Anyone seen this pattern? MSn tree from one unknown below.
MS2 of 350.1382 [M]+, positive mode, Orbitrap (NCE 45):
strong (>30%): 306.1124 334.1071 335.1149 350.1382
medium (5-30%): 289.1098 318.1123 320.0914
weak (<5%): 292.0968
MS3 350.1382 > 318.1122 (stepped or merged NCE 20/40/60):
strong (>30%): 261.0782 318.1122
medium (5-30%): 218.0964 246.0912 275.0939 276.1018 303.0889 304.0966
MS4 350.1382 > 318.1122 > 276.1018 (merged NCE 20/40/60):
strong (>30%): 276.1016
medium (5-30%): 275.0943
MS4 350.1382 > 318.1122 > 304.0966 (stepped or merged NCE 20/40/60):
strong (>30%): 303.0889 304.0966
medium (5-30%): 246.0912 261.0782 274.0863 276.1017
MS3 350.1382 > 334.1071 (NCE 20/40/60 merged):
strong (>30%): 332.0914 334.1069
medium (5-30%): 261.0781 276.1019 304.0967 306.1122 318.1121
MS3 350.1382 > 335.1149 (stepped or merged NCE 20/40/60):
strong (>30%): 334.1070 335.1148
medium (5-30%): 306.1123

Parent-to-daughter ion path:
C21H20NO4+ -(CH4O)-> C20H16NO3+ -(C2H2O)-> C18H14NO2+
C21H20NO4+ -(CH4O)-> C20H16NO3+ -(CH2)-> C19H14NO3+
C21H20NO4+ -(CH4)-> C20H16NO4+
C21H20NO4+ -(CH3)-> C20H17NO4+
Formula	C21H20NO4+
Class	Alkaloids and derivatives > Protoberberine alkaloids and derivatives
Name	13-Methylberberine
Smiles	COc1ccc2c(C)c3[n+](cc2c1OC)CCc1cc2c(cc1-3)OCO2
